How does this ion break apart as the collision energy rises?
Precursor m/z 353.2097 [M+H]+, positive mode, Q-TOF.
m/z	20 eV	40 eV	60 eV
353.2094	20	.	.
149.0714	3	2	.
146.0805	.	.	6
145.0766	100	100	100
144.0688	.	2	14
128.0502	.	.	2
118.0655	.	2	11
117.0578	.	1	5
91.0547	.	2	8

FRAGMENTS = 145.0766 C9H9N2+, 144.0688 C9H8N2+, 118.0655 C8H8N+
FORMULA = C19H24N6O
SMILES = CN1C(=O)CC(CNCc2ccc3c(c2)ncn3C)C1c1nccn1C
